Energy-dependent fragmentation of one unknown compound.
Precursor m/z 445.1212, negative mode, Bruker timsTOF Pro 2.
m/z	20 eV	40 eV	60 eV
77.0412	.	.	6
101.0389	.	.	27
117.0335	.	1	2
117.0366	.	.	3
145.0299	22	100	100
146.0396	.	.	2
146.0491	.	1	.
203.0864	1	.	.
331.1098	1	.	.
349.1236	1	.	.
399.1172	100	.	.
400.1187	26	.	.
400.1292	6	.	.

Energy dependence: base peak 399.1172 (C21H17F2N2O4-) at low CE -> 145.0299 (C9H5O2-) at high CE.
{"adduct": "[M+HCOO]-", "fragments": "399.1172 C21H17F2N2O4-; 145.0299 C9H5O2-; 101.0389 C8H5-", "formula": "C21H18F2N2O4", "smiles": "O=C(NC1CCN(c2ccccc2OC(F)F)C1)c1cc(=O)c2ccccc2o1"}
